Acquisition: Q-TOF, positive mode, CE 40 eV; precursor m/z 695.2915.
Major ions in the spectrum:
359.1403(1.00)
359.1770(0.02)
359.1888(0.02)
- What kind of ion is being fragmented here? [2M+Na]+
- Molecular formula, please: C17H24N2O3S
- What's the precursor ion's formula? C34H48N4NaO6S2+
- Which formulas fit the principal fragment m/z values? 359.1403 C17H24N2NaO3S+
- Rings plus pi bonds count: 7
